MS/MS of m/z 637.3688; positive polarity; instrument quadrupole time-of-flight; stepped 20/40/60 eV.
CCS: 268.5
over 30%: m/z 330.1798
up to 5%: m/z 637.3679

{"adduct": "[2M+Na]+", "formula": "C16H25N3O3"}
